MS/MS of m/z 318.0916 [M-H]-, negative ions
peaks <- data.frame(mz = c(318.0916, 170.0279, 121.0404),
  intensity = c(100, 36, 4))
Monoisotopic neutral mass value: 319.0991
State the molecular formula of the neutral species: C15H17N3O3S
Elemental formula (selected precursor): C15H16N3O3S-
Which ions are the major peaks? 170.0279 C7H8NO2S-, 121.0404 C6H5N2O-
Best-matching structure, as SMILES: Cc1ccc(S(=O)(=O)NCCNC(=O)c2ccccn2)cc1
MS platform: Orbitrap ID-X
Energy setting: NCE 20%
